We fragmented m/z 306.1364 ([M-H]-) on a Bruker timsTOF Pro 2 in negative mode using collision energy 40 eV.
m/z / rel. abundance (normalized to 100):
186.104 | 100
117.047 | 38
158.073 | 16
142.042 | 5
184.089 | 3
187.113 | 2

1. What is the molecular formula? C17H17N5O
2. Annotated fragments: 186.104 C11H12N3-; 184.089 C11H10N3-; 158.073 C9H8N3-; 142.042 C8H4N3-; 117.047 C7H5N2-
3. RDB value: 12
4. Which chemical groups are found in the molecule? urea, benzene ring, pyridine, pyrrolidine, imidazole
5. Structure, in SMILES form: c1(C2CCCN2C(=O)Nc2ccncc2)nc2ccccc2[nH]1
